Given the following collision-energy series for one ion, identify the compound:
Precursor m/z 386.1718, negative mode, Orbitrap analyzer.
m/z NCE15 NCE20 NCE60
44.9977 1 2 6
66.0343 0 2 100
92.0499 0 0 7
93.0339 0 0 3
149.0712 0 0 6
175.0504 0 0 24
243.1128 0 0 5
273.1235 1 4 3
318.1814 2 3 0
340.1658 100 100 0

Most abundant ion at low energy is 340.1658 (C19H22N3O3-); at high energy it is 66.0343 (C4H4N-).
Precursor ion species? [M+HCOO]-. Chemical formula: C19H23N3O3. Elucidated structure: CNC(=O)c1cccc(NC(=O)CC2(n3cccc3)CCOCC2)c1.
